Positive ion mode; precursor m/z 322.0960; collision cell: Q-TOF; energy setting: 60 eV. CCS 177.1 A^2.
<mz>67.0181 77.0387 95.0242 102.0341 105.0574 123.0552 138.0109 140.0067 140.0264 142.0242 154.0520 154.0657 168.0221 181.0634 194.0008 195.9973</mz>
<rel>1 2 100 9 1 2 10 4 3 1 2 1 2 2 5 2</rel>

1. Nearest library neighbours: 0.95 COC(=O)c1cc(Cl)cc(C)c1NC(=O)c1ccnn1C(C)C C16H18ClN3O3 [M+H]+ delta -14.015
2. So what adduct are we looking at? [M+H]+
3. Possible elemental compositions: C9H19F3N3O2PS (-0.1 ppm), C15H16ClN3O3 (+2.2 ppm), C7H21FN5O2PS2 (+9.0 ppm); 68 CHNOPSFCl formulas within 10 ppm
4. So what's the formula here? C15H16ClN3O3
5. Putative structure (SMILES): CCn1nccc1C(=O)Nc1c(C)cc(Cl)cc1C(=O)OC
6. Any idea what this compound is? methyl 5-chloro-2-(1-ethyl-1H-pyrazole-5-amido)-3-methylbenzoate
